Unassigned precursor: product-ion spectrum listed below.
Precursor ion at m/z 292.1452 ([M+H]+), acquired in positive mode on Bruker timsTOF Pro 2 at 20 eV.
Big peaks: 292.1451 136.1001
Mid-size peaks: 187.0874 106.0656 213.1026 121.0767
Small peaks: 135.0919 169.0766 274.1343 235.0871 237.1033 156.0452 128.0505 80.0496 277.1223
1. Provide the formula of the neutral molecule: C18H17N3O
2. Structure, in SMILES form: CC(c1ccncc1)N(C)C(=O)c1nccc2ccccc12
3. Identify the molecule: N-methyl-N-[1-(pyridin-4-yl)ethyl]isoquinoline-1-carboxamide
